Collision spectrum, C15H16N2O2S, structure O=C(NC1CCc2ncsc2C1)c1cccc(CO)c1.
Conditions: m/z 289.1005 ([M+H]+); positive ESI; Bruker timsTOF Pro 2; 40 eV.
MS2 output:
140.0344 , 5
138.0380 , 100
136.0226 , 3
135.0448 , 11
134.0604 , 3
111.0268 , 35
107.0494 , 2
104.0502 , 6
94.0659 , 3
91.0550 , 4
89.0389 , 4
77.0390 , 9
CCS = 172.5
